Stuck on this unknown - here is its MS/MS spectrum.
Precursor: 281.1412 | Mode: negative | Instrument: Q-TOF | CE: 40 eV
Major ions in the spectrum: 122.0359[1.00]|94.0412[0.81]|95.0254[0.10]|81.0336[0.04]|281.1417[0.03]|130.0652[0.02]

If [M-H]- is correct, the neutral compound is 281.1412 + 1.0073 = 282.1485 Da.
Accurate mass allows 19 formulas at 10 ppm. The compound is C16H18N4O (+1.5 ppm, 10 rings plus double bonds).
Explaining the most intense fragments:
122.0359 C5H4N3O-, loss of C11H13N
94.0412 C4H4N3-, loss of C12H13NO
Each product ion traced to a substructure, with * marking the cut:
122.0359 *C(=O)CCc1nnc[nH]1
94.0412 *CCc1nnc[nH]1
Best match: O=C(CCc1nnc[nH]1)N1CC2CCC1c1ccccc12 [C16H18N4O]
